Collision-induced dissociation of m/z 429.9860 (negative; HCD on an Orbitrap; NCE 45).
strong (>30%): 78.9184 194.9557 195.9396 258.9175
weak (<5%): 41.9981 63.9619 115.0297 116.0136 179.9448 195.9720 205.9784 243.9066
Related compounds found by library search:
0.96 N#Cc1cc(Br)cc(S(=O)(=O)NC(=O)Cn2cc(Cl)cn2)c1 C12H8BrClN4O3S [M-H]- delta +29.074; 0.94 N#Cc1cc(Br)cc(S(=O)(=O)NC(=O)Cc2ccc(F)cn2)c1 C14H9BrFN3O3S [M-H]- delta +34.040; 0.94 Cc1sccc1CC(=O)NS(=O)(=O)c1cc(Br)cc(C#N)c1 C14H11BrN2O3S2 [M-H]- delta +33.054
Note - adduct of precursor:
[M-H]-
Elemental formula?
C18H14BrN3O3S
Precursor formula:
C18H13BrN3O3S-
MS2 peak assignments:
258.9175 C7H4BrN2O2S-, 179.9448 C7H3BrN-, 78.9184 Br-
Compound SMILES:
Cc1cccc2c(CC(=O)NS(=O)(=O)c3cc(Br)cc(C#N)c3)c[nH]c12
